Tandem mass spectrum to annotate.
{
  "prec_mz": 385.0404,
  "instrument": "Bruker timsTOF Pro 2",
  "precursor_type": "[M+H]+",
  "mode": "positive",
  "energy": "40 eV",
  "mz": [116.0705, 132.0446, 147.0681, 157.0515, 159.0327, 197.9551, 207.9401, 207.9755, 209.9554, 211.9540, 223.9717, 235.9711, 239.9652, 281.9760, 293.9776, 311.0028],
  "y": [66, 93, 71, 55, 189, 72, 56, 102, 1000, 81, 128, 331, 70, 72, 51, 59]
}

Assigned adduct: [M+H]+. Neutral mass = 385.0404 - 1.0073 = 384.0331 Da.
Allowing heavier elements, C15H17BrN2O5 fits at +2.7 ppm (RDBE 8).
Assign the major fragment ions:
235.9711 C10H7BrNO+, loss of C5H11NO4
223.9717 C9H7BrNO+, loss of C6H11NO4
209.9554 C8H5BrNO+, loss of C7H13NO4
207.9755 C9H7BrN+, loss of C6H11NO5
159.0327 C9H5NO2+, loss of C6H13BrNO3
Rough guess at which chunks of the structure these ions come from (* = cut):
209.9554 *CC(=O)Nc1cc(Br)ccc1*
These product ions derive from COC(=O)c1ccc(Br)cc1NC(=O)COC1CN(C(C)=O)C1, molecular formula C15H17BrN2O5.
